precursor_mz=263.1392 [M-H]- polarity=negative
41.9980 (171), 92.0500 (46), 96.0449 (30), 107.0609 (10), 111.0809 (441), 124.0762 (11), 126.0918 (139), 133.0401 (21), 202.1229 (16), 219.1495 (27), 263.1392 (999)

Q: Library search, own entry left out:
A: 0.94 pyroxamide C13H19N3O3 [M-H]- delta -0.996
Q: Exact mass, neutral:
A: 264.1474
Q: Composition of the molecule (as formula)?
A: C14H20N2O3
Q: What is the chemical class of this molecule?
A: Benzenoids / Benzene and substituted derivatives
Q: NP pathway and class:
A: Amino acids and Peptides / Small peptides / Dipeptides
Q: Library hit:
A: Vorinostat
Q: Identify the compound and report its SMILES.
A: C(CCCCC(=O)Nc1ccccc1)CC(=O)NO
Q: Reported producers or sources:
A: Humicola fuscoatra
Q: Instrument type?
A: Orbitrap ID-X
Q: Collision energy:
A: NCE 20
